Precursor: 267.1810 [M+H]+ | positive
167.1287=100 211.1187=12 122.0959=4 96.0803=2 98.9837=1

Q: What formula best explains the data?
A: C13H22N4O2
Q: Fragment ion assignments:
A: 211.1187 C9H15N4O2+; 167.1287 C8H15N4+; 122.0959 C8H12N+
Q: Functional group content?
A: carbamate
Q: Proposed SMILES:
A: C1CCCN(C(=O)OC(C)(C)C)CC1c1cn[nH]n1
Q: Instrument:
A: Orbitrap ID-X
Q: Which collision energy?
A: 20% (normalized)
